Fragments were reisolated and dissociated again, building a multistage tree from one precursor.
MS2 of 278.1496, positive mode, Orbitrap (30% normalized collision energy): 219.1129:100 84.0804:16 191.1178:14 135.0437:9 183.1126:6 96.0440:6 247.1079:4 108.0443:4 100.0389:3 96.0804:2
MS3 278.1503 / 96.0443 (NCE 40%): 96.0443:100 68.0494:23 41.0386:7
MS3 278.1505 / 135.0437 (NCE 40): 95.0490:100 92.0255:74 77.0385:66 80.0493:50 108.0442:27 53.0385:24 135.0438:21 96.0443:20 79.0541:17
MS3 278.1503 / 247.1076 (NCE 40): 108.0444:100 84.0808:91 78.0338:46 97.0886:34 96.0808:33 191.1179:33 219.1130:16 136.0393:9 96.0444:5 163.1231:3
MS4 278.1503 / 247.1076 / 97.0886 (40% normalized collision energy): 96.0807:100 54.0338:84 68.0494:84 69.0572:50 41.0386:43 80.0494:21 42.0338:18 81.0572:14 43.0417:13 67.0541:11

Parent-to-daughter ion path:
C14H20N3O3+, minus C9H14N2O2 gives C5H6NO+
C14H20N3O3+, minus C6H13N3O gives C8H7O2+
C14H20N3O3+, minus CH5N gives C13H15N2O3+, minus C7H4NO3 gives C6H11N+
1. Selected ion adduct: [M+H]+
2. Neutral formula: C14H19N3O3
3. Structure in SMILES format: CNC(=O)C1CCCCN1C(=O)COc1cccnc1
